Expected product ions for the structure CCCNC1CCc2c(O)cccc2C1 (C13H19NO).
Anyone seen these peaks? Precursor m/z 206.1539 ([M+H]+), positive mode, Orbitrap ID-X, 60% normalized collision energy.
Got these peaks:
79.0538 = 79; 91.0538 = 1000; 107.0487 = 984; 117.0695 = 121; 119.0851 = 526; 128.0616 = 70; 132.0565 = 474; 147.0800 = 745
